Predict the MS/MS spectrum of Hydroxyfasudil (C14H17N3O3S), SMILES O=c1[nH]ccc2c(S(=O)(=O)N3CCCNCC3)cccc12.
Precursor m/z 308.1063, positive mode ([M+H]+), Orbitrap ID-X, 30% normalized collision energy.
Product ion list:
abundant (>30%) | 146.060 [C9H8NO+], 163.053 [C5H11N2O2S+]
less abundant (5-30%) | 44.049 [C2H6N+], 56.049 [C3H6N+], 98.084 [C5H10N2+], 99.092 [C5H11N2+], 101.107 [C5H13N2+], 160.039, 208.006 [C9H6NO3S+], 308.106 [C14H18N3O3S+]
low abundance (<5%) | 58.065 [C3H8N+], 69.057 [C4H7N+], 70.065 [C4H8N+], 82.065 [C5H8N+], 144.044 [C9H6NO+]
